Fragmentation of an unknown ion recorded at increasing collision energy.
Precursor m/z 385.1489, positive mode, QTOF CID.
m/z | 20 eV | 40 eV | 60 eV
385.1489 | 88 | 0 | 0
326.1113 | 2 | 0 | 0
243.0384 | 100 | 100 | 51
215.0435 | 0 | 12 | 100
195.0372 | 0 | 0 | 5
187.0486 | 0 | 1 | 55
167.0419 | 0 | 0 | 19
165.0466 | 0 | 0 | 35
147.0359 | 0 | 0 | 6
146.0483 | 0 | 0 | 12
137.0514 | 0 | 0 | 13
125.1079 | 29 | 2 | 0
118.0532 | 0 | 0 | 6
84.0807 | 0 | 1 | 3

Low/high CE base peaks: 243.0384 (C10H6F3N2O2+) / 215.0435 (C9H6F3N2O+).
1. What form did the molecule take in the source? [M+H]+
2. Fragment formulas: 243.0384 C10H6F3N2O2+; 215.0435 C9H6F3N2O+; 187.0486 C8H6F3N2+; 167.0419 C8H5F2N2+; 125.1079 C7H13N2+
3. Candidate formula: C17H19F3N4O3
4. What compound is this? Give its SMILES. CNC(=O)C1(C)CCN(C(=O)c2ccc3c(c2)[nH]c(=O)n3CC(F)(F)F)C1
